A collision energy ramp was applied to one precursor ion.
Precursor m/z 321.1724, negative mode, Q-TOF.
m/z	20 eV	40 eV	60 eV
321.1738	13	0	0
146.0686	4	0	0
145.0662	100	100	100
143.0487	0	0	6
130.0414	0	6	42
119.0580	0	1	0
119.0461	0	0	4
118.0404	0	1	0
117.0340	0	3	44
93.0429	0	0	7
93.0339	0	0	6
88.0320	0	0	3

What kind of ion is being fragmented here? [M-H]-. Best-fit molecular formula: C19H22N4O. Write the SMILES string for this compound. Oc1ccc(C2=CCN(c3cc(N4CCCC4)ncn3)CC2)cc1.
